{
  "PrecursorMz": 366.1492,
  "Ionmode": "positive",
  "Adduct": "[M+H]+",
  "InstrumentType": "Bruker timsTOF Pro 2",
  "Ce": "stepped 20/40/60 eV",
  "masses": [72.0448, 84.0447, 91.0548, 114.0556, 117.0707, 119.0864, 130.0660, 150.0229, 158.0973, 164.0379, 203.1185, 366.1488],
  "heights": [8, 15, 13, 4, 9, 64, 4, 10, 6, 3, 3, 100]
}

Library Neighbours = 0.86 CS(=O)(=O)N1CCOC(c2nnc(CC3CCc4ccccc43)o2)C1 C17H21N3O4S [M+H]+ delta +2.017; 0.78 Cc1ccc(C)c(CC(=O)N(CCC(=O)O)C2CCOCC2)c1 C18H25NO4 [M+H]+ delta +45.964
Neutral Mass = 365.1409
Formula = C17H23N3O4S
Fragments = 150.0229 C4H8NO3S+; 119.0864 C9H11+; 117.0707 C9H9+; 91.0548 C7H7+; 84.0447 C4H6NO+
Rdbe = 8
Smiles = Cc1ccccc1C(C)Cc1nnc(C2CN(S(C)(=O)=O)CCO2)o1
